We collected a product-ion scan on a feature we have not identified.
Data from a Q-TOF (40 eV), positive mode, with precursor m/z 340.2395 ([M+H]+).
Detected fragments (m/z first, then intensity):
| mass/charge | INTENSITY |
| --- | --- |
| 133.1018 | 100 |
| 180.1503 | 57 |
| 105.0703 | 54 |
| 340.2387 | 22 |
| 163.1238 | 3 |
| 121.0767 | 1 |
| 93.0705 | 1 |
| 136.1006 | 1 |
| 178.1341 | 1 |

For [M+H]+ the neutral molecule weighs 340.2395 - 1.0073 = 339.2322.
Mass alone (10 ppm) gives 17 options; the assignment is C21H29N3O, error +3.4 ppm, RDBE 9.
Which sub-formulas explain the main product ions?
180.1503 C10H18N3+, loss of C11H12O
163.1238 C10H15N2+, loss of C11H15NO
133.1018 C10H13+, loss of C11H17N3O
Parts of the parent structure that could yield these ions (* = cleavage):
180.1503 *N1CCCC(Cc2nccn2C)C1
163.1238 *CCCC(C*)Cc1nccn1C
133.1018 *C(C)(C)c1ccccc1C
The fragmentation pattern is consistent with C1CCN(C(=O)C(C)(C)c2ccccc2C)CC1Cc1nccn1C, formula C21H29N3O.
